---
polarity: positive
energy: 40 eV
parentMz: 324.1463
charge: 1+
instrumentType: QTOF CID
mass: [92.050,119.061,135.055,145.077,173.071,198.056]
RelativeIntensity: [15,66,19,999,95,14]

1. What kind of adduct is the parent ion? [M+H]+
2. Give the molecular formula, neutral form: C17H17N5O2
3. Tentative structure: C(C(=O)Nc1ccc(NC(N)=O)cc1)c1cn2cccc(C)c2n1
